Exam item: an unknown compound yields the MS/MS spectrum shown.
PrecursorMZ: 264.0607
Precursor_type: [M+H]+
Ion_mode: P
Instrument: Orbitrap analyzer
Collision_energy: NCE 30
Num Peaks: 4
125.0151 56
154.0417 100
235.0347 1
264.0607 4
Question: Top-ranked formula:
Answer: C14H14ClNS
Question: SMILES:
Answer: Clc1ccccc1CN1CCc2sccc2C1
Question: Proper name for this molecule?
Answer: ticlopidine
